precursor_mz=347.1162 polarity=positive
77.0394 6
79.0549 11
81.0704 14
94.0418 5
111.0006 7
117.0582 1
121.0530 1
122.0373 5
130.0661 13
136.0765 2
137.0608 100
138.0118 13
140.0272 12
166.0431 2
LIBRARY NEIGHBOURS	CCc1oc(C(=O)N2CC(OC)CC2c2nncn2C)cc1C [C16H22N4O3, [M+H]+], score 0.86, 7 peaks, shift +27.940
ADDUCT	[M+H]+
FORMULA	C18H19ClN2O3
FRAGMENTS	140.0272 C7H7ClN+; 138.0118 C7H5ClN+; 137.0608 C8H9O2+; 130.0661 C9H8N+; 111.0006 C6H4Cl+; 81.0704 C6H9+; 79.0549 C6H7+; 77.0394 C6H5+
DIAGNOSTIC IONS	77.0394 = phenyl
GROUPS	amide, lactam, benzene ring, furan, aryl chloride
SMILES	CCc1oc(C(=O)NC2CCN(c3ccccc3Cl)C2=O)cc1C
NAME	N-[1-(2-chlorophenyl)-2-oxopyrrolidin-3-yl]-5-ethyl-4-methylfuran-2-carboxamide
INSTRUMENT	Bruker timsTOF Pro 2
COLLISION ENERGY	60 eV
CCS	183.9
